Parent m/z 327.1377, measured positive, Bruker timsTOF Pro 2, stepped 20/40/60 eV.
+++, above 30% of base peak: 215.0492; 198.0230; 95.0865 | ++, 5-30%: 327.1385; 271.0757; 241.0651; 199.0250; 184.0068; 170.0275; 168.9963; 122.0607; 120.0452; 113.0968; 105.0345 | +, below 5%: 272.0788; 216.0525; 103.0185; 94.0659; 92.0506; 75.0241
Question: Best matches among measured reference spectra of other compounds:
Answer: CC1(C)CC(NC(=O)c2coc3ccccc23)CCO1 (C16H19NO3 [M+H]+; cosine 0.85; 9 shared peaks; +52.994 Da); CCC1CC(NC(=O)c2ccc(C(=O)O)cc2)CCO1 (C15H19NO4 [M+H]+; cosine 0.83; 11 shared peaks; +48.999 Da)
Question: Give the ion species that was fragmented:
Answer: [M+H]+
Question: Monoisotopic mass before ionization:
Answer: 326.1300
Question: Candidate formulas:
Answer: C15H22N2O4S (+1.2 ppm), C10H23ClN6O2S (+3.8 ppm), C9H23N6O3PS (+4.4 ppm); 53 CHNOPSFCl formulas within 10 ppm
Question: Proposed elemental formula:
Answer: C15H22N2O4S
Question: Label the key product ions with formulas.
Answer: 215.0492 C8H11N2O3S+, 198.0230 C8H8NO3S+, 95.0865 C7H11+
Question: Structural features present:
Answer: amide, sulfonamide, benzene ring
Question: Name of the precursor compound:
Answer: N-(2,2-dimethyloxan-4-yl)-3-(methylsulfamoyl)benzamide
Question: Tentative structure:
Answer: CNS(=O)(=O)c1cccc(C(=O)NC2CCOC(C)(C)C2)c1
